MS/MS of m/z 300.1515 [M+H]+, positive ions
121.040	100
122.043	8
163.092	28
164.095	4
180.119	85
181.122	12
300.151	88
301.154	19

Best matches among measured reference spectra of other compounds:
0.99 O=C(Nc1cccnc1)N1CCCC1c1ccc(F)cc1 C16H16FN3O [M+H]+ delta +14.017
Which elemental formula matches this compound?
C17H18FN3O
Proposed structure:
c1(NC(=O)N2CC(C)CC2c2cccc(F)c2)cccnc1
Instrument:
Bruker timsTOF Pro 2
CE:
20 eV
CCS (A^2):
172.6
